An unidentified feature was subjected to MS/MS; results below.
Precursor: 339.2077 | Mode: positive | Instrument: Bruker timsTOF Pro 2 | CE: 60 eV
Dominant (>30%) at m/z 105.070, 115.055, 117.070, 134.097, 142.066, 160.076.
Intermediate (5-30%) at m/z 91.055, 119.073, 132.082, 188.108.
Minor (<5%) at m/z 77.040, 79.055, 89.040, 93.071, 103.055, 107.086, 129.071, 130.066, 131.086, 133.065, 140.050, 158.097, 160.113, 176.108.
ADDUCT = [M+H]+
NEUTRAL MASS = 338.1994
PRECURSOR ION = C21H27N2O2+
FRAGMENTS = 160.076 C10H10NO+; 142.066 C10H8N+; 134.097 C9H12N+; 117.070 C9H9+; 115.055 C9H7+
DIAGNOSTIC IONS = 91.055 = benzyl/tropylium; 77.040 = phenyl
FORMULA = C21H26N2O2
RDBE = 10
GROUPS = amide; alcohol; secondary amine; benzene ring
SMILES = CC(CO)(NCCC(=O)N1CCc2ccccc2C1)c1ccccc1
